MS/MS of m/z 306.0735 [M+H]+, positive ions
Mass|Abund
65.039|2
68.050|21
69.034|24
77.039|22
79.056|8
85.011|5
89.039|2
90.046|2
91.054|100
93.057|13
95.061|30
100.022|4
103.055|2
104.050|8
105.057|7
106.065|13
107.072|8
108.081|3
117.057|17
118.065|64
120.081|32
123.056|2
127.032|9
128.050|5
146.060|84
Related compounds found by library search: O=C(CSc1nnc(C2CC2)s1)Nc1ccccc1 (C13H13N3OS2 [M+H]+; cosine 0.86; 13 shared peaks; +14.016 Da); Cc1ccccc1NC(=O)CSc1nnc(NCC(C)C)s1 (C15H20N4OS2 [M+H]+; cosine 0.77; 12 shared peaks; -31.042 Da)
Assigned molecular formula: C14H15N3OS2
Major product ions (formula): 146.060 C9H8NO+, 120.081 C8H10N+, 118.065 C8H8N+, 91.054 C7H7+, 77.039 C6H5+
2D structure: CN(C(=O)CSc1nnc(C2CC2)s1)c1ccccc1
MS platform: Bruker timsTOF Pro 2
Which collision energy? 60 eV
CCS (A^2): 168.9
